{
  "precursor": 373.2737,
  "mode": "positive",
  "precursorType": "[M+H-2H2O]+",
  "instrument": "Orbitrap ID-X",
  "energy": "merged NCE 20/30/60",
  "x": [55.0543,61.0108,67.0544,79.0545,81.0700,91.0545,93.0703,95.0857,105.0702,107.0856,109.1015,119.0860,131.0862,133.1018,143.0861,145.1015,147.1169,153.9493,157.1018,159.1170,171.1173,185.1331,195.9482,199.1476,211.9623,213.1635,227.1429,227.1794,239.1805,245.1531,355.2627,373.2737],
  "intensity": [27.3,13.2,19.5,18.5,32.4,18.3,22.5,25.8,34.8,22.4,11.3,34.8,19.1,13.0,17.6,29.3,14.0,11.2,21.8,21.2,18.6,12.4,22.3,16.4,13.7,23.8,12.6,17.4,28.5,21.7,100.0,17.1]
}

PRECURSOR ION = C24H37O3+
FRAGMENTS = 355.2627 C24H35O2+; 119.0860 C9H11+; 105.0702 C8H9+
NEUTRAL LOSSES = H2O (water) to 355.2627
FORMULA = C24H40O5
CLASS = Bile acids, alcohols and derivatives
GROUPS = carboxylic acid; alcohol; steroid-type tetracycle
SMILES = CC(CCC(=O)O)C1CCC2C3C(O)CC4CC(O)CCC4(C)C3CC(O)C12C
NAME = cholic acid
REPORTED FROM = Homo sapiens, Caenorhabditis elegans
